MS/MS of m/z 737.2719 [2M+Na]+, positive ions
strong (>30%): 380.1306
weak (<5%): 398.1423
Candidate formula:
C17H24FNO4S
Instrument:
Bruker timsTOF Pro 2
Which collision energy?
20 eV
CCS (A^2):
281.8
